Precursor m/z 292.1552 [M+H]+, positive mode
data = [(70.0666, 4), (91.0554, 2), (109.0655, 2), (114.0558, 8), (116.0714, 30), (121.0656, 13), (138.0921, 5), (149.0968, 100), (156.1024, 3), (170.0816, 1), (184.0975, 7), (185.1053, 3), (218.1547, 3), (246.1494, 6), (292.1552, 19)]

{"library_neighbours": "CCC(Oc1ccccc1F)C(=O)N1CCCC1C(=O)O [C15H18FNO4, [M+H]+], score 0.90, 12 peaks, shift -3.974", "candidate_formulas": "C9H21N7O2S (+0.6 ppm), C9H18F5N5 (-1.1 ppm), C16H21NO4 (+3.0 ppm); 18 CHNOPSFCl formulas within 10 ppm", "formula": "C16H21NO4", "fragments": "246.1494 C15H20NO2+, 184.0975 C9H14NO3+, 149.0968 C10H13O+, 138.0921 C8H12NO+, 121.0656 C8H9O+, 116.0714 C5H10NO2+, 114.0558 C5H8NO2+, 70.0666 C4H8N+", "groups": "carboxylic acid; amide; benzene ring; pyrrolidine", "smiles": "CCC(Oc1cccc(C)c1)C(=O)N1CCCC1C(=O)O", "instrument": "Bruker timsTOF Pro 2", "collision_energy": "20 eV", "ccs": "168.9"}
